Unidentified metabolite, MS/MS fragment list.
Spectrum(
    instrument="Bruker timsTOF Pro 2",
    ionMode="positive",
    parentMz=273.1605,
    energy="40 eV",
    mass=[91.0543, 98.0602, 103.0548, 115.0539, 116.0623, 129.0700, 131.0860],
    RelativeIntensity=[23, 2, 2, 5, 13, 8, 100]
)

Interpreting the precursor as [M+H]+ gives M = 273.1605 - 1.0073, i.e. 272.1532 Da.
The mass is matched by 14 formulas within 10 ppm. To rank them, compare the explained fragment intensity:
C16H20N2O2 +2.7 ppm, 100%
C9H17FN8O +8.4 ppm, 97%
C7H22FN6O2P +2.3 ppm, 75%
C9H20N8S +0.2 ppm, 25%
C13H21FN2O3 -1.5 ppm, 17%
Taking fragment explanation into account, C16H20N2O2 ranks highest (+2.7 ppm; RDBE 8).
Formulas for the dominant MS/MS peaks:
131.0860 C10H11+, loss of C6H10N2O2
129.0700 C10H9+, loss of C6H12N2O2
116.0623 C9H8+, loss of C7H13N2O2
115.0539 C9H7+, loss of C7H14N2O2
91.0543 C7H7+, loss of C9H14N2O2; benzyl/tropylium
Assign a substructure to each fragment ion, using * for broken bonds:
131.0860 *Cc1ccc2c(c1)CCC2
129.0700 *Cc1ccc2c(c1)CCC2
116.0623 *c1ccc2c(c1)CCC2
115.0539 *c1ccc2c(c1)CCC2
Record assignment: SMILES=CN1CC(C(=O)NCc2ccc3c(c2)CCC3)CC1=O; formula=C16H20N2O2
